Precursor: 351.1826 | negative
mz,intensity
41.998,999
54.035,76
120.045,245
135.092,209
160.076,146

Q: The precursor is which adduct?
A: [M-H]-
Q: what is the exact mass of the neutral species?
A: 352.1899
Q: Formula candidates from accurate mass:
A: C20H24N4O2 (-0.1 ppm), C16H29FO7 (+0.4 ppm), C17H28ClF3N2 (+1.6 ppm), C15H27F3N4S (-2.8 ppm), C17H30F2O3S (+4.3 ppm); 20 CHNOPSFCl formulas within 5 ppm
Q: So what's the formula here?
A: C20H24N4O2
Q: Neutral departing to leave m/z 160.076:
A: C10H13N3O
Q: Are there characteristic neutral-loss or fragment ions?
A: 41.998 = cyanate
Q: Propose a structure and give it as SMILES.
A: Cn1nc2c(c1CNC(=O)c1cccc(C(=O)NC3CC3)c1)CCCC2
Q: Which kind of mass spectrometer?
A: Orbitrap ID-X
Q: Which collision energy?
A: NCE 60
